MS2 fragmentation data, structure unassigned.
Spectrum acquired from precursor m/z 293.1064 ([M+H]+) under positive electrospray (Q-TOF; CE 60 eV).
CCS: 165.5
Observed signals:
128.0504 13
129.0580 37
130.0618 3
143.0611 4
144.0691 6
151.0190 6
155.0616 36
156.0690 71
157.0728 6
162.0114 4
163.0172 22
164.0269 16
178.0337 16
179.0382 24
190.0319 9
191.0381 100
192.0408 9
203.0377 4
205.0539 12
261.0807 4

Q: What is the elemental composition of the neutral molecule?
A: C15H17ClN2O2
Q: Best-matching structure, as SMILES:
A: OCC1CN(c2ccnc3ccc(Cl)cc23)CCC1O
